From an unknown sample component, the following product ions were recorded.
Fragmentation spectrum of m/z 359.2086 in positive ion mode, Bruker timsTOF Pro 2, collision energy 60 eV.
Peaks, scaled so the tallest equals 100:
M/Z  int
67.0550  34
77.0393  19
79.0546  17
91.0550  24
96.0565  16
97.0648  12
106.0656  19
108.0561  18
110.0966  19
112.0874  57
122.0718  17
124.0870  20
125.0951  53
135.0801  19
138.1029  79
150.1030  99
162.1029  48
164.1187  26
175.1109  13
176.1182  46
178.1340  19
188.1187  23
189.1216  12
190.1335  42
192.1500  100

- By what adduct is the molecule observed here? [M+H]+
- Which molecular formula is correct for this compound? C19H26N4O3
- Contained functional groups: carboxylic acid, amide, pyrrolidine
- Proposed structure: CC(C)c1n[nH]c(C2CN(C(=O)C3(C(=O)O)CC=CC3)CC2C2CC2)n1
